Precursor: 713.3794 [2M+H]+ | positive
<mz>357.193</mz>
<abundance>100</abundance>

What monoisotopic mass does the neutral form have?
356.1848
Which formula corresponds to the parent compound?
C19H24N4O3
Fragment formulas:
357.193 C19H25N4O3+
MS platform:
Bruker timsTOF Pro 2
Which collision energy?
20 eV
Collision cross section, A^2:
259.7
